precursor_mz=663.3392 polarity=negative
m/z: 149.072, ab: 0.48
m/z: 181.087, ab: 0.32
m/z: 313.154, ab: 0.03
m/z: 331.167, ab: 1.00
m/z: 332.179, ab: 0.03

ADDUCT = [2M-H]-
NEUTRAL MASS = 332.1736
FORMULA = C18H24N2O4
FRAGMENTS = 331.167 C18H23N2O4-; 313.154 C18H21N2O3-; 181.087 C10H13O3-; 149.072 C8H9N2O-
SMILES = CNC(=O)c1ccc(NC(=O)CC2(C(=O)O)CCCCCC2)cc1
INSTRUMENT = Bruker timsTOF Pro 2
COLLISION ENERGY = 40 eV
CCS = 253.6
